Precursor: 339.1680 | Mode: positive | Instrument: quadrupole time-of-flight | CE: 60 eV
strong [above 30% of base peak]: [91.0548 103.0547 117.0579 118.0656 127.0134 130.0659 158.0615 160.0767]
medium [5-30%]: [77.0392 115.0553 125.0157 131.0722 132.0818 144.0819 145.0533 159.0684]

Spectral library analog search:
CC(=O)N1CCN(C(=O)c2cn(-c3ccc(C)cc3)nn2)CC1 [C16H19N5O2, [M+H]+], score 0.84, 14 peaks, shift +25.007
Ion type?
[M+H]+
Candidate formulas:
C16H18N8O (+1.1 ppm), C20H25ClF2 (-1.7 ppm), C15H31ClN2S2 (-2.9 ppm); 44 CHNOPSFCl formulas within 10 ppm
State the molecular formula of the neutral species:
C16H18N8O
Can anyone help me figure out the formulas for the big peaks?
145.0533 C7H5N4+; 125.0157 C8HN2+; 91.0548 C7H7+; 77.0392 C6H5+
List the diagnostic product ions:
77.0392 = phenyl
Identify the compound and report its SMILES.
Cc1cccc(-n2cc(C(=O)N3CCCC(c4nnn[nH]4)C3)nn2)c1
